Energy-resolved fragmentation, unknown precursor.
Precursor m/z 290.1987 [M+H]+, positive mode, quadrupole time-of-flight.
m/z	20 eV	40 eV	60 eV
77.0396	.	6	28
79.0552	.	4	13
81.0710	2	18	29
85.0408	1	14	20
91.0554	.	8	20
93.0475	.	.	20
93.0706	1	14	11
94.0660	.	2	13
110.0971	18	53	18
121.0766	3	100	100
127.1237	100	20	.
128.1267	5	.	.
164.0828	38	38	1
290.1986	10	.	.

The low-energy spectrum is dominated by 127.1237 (C7H15N2+), the high-energy spectrum by 121.0766 (C7H9N2+).
1. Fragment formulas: 164.0828 C8H10N3O+; 127.1237 C7H15N2+; 121.0766 C7H9N2+; 110.0971 C7H12N+; 94.0660 C6H8N+; 93.0706 C7H9+; 91.0554 C7H7+; 85.0408 C3H5N2O+
2. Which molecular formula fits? C15H23N5O
3. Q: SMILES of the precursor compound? Cc1cnc(CCNC(=O)N2CC(N)C3(CCC3)C2)cn1
